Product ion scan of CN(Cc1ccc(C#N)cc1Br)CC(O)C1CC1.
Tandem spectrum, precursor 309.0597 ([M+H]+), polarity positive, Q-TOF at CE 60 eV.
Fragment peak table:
[88.0311,88] [114.0345,312] [C8H4N+] [115.0425,999] [C8H5N+] [166.9498,44] [C7H4Br+] [193.9607,237] [C8H5BrN+]
